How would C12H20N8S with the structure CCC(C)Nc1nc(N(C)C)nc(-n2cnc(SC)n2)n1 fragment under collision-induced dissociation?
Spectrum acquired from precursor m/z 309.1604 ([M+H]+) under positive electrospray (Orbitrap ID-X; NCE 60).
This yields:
mass/charge   Relative [%]
===========================
96.0554       100
138.0772      95
71.0602       78
165.0882      52
180.0992      22
68.0241       22
226.0870      15
89.0165       14
208.0400      8
183.0447      7
156.0879      6
114.0119      6
